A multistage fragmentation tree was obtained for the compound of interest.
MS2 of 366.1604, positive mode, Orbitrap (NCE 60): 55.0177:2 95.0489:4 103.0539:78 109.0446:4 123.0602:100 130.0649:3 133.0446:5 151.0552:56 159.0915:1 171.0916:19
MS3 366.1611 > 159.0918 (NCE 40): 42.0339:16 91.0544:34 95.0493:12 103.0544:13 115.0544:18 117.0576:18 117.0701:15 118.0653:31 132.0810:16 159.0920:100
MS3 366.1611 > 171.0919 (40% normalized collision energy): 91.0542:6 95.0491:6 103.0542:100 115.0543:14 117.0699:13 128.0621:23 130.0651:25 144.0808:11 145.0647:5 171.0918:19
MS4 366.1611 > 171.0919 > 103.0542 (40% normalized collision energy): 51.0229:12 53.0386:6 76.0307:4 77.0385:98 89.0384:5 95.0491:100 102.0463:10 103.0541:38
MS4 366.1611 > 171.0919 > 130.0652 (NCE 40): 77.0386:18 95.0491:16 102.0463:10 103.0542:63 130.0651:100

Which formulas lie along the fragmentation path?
C21H21FN3O2+ -(C11H10FNO2)-> C10H11N2+
C21H21FN3O2+ -(C10H10FNO2)-> C11H11N2+ -(C3H4N2)-> C8H7+
C21H21FN3O2+ -(C10H10FNO2)-> C11H11N2+ -(C2H3N)-> C9H8N+
ADDUCT: [M+H]+
FORMULA: C21H20FN3O2
SMILES: Cc1nn(CC(=O)NC2CCOc3ccc(F)cc32)cc1-c1ccccc1
